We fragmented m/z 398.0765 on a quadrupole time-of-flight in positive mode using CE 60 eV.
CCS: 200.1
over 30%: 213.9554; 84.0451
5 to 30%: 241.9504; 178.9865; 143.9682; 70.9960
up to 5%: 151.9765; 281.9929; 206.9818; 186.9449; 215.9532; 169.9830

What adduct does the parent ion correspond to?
[M+H]+
Monoisotopic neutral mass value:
397.0685
Assign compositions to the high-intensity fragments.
241.9504 C9H5ClNOS2+, 213.9554 C8H5ClNS2+, 84.0451 C4H6NO+
Q: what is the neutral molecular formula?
C17H20ClN3O2S2
Calculate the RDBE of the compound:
9
Predicted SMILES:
CC(C)(C)N1CC(NC(=O)Cc2csc(-c3ccc(Cl)s3)n2)CC1=O
